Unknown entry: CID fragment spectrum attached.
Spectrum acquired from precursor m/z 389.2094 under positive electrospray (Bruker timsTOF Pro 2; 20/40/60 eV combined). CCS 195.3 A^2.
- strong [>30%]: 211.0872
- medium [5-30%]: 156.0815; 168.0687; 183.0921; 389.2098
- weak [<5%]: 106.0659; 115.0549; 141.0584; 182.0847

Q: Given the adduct [M+H]+, what is the neutral mass? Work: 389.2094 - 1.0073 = 388.2021 Da.
76 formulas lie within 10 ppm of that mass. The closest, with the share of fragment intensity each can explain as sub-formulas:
C19H25FN6O2 -0.5 ppm, 100%
C14H26ClFN10 +1.7 ppm, 91%
C20H29N4O2P -1.8 ppm, 100%
C21H29ClN4O -2.2 ppm, 100%
C22H24N6O +2.5 ppm, 100%
Result: C22H24N6O (+2.5 ppm, RDBE 14). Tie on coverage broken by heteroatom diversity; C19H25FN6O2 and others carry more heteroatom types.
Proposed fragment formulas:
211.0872 C13H11N2O+, loss of C9H14N4
183.0921 C12H11N2+, loss of C10H14N4O
182.0847 C12H10N2+, loss of C10H15N4O
168.0687 C11H8N2+, loss of C11H17N4O
Structural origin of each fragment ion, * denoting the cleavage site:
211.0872 *C(=O)c1ccc(N(C)c2ccccc2)nc1
183.0921 *c1ccc(N(C)c2ccccc2)nc1
182.0847 *c1ccc(N(C)c2ccccc2)nc1
168.0687 *c1ccc(N(*)c2ccccc2)nc1
Match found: C22H24N6O / CN(c1ccccc1)c1ccc(C(=O)NC2CCN(c3cccnn3)CC2)cn1
